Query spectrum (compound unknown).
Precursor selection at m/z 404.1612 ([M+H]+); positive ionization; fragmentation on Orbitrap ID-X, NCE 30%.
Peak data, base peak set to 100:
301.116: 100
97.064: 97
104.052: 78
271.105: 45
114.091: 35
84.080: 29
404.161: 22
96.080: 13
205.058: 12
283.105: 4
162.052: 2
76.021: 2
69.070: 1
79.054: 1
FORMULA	C18H24F3N3O2S
SMILES	O=C(NCC1(N2CCSCC2)CCOCC1)Nc1cccc(C(F)(F)F)c1
